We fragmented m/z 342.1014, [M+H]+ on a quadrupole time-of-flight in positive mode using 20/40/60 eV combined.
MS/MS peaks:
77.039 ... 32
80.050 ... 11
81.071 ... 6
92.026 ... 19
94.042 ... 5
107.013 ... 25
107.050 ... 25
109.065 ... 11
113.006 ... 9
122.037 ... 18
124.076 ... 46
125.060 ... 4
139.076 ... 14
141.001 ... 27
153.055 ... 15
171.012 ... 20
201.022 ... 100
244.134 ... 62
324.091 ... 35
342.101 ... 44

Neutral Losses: H2O (water) to 324.091
Formula: C15H19NO6S
Smiles: COc1cccc(OC)c1S(=O)(=O)N1C2CCC1C(C(=O)O)C2
